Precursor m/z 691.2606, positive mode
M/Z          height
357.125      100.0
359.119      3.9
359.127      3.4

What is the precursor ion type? [2M+Na]+. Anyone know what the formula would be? C17H22N2O3S. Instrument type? Bruker timsTOF Pro 2. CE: 40 eV. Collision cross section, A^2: 266.1.
